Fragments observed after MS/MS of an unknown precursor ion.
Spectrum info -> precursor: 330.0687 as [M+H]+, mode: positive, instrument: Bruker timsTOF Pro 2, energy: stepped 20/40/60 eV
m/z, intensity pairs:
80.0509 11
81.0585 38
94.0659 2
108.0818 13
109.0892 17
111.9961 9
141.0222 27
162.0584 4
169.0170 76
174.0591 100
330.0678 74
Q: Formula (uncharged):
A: C13H16ClN3O3S
Q: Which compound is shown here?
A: rac-2-[(3aR,6aR)-1,1-dioxo-hexahydro-2H-1lambda6-thieno[2,3-c]pyrrol-5-yl]-N-(5-chloropyridin-2-yl)acetamide
Q: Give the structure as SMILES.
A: O=C(CN1CC2CCS(=O)(=O)C2C1)Nc1ccc(Cl)cn1
